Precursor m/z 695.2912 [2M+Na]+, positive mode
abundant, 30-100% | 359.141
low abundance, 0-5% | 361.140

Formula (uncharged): C17H24N2O3S. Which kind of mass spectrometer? Bruker timsTOF Pro 2. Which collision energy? 40 eV. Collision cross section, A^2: 253.5.
